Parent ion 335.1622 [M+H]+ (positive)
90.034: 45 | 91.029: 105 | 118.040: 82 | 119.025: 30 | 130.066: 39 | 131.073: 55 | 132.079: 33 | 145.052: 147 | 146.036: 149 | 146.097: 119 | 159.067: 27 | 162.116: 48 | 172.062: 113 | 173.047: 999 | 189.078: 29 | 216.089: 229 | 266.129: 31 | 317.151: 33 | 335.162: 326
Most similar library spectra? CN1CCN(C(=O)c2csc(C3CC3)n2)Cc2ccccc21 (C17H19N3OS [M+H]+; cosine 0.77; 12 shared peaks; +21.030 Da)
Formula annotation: C18H18N6O
Precursor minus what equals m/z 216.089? C8H9N
Which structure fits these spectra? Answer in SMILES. CN1CCN(C(=O)c2cccnc2-n2cncn2)Cc2ccccc21
Which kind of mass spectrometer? Bruker timsTOF Pro 2
Energy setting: stepped 20/40/60 eV
CCS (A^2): 172.5
